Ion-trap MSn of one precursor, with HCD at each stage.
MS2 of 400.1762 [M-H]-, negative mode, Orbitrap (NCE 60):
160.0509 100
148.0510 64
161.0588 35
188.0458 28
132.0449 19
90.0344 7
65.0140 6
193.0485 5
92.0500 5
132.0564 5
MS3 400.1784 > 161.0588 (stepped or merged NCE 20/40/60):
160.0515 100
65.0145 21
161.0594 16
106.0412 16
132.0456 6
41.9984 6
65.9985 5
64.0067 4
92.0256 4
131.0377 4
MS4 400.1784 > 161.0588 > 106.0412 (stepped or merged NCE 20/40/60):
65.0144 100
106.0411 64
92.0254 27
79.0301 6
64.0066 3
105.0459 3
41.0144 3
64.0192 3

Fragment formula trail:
C23H22N5O2- -(C15H15N2O)-> C8H7N3O- -(C3H3O)-> C5H4N3-
Molecular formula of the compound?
C23H23N5O2
Which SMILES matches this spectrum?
Cc1nc2cc[nH]n2c(=O)c1CC(=O)N(Cc1ccccc1)C(C)c1ccccn1
